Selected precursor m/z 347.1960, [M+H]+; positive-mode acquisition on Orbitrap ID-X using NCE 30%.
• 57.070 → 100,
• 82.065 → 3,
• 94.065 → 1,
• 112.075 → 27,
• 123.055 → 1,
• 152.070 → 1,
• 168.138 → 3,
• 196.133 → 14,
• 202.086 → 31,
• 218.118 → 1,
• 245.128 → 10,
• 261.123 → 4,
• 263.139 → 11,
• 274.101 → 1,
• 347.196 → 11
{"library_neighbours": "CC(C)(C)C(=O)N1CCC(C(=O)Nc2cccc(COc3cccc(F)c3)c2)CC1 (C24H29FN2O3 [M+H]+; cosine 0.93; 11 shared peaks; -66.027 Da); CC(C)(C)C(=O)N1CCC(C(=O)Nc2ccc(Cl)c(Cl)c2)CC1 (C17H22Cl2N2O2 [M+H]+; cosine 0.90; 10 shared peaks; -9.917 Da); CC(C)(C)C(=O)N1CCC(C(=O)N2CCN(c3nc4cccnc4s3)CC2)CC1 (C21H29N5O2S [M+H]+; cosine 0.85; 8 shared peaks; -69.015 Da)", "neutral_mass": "346.1893", "formula": "C19H26N2O4", "diagnostic_ions": "57.070 = butyl cation", "smiles": "CC(C)(C)C(=O)N1CCC(C(=O)Nc2ccc3c(c2)OCCO3)CC1"}
